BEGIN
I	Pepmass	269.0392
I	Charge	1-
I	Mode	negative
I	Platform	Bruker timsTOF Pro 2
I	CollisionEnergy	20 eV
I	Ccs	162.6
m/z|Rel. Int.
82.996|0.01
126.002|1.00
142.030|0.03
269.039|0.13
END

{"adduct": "[M-H]-", "candidate_formulas": "C14H10N2O2S (+0.7 ppm), C13H12ClFO3 (+2.1 ppm), C11H8F2N2O4 (+4.7 ppm), C9H10F4N2OS (+5.5 ppm); 41 CHNOPSFCl formulas within 10 ppm", "formula": "C14H10N2O2S", "smiles": "c1(C(=O)Nc2cccc(C#C)c2)ccc(C(N)=O)s1", "name": "N2-(3-ethynylphenyl)thiophene-2,5-dicarboxamide"}
